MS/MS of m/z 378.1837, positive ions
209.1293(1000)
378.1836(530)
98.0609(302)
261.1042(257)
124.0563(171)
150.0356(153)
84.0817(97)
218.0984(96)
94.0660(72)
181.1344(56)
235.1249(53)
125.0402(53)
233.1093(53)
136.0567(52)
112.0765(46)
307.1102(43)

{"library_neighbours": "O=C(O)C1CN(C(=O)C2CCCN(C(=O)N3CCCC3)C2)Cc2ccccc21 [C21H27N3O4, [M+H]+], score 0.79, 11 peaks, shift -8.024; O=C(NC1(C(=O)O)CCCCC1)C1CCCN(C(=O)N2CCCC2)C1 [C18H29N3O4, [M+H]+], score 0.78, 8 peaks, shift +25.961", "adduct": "[M+H]+", "candidate_formulas": "C17H29F2N3S2 (-1.8 ppm), C13H26F3N3O6 (-2.5 ppm), C19H24FN3O4 (+3.6 ppm), C16H24N7O2P (+9.3 ppm); 71 CHNOPSFCl formulas within 10 ppm", "formula": "C19H24FN3O4", "fragments": "261.1042 C14H14FN2O2+, 235.1249 C13H16FN2O+, 218.0984 C13H13FNO+, 150.0356 C8H5FNO+, 125.0402 C7H6FO+, 124.0563 C7H7FN+, 98.0609 C5H8NO+, 84.0817 C5H10N+", "smiles": "O=C(NC(C(=O)O)c1ccccc1F)C1CCCN(C(=O)N2CCCC2)C1", "instrument": "Bruker timsTOF Pro 2", "collision_energy": "stepped 20/40/60 eV", "ccs": "191.2"}
